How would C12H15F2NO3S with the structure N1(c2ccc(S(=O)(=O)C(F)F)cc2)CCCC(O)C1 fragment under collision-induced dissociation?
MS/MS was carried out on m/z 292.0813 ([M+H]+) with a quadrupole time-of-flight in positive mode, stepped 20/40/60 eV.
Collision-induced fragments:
103.0421 58 C7H5N+
130.0657 57
131.0735 141 C9H9N+
158.0970 31
159.1048 999
177.1157 82
224.0742 28 C11H14NO2S+
274.0712 568 C12H14F2NO2S+
292.0817 501 C12H16F2NO3S+
Collision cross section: 166.2
